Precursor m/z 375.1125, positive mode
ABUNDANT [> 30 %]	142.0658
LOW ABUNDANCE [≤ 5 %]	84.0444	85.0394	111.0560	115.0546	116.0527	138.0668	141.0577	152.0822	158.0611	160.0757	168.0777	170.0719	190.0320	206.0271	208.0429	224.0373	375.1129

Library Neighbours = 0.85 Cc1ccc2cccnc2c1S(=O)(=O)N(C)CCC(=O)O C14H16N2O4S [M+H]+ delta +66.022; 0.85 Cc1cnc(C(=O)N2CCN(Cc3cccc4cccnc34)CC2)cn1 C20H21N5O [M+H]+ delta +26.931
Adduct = [M+H]+
Neutral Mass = 374.1049
Formula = C17H18N4O4S
Smiles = Cc1nnc(C2CN(S(=O)(=O)c3ccc(C)c4ncccc34)CCO2)o1
Instrument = Bruker timsTOF Pro 2
Collision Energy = 40 eV
Ccs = 176.3
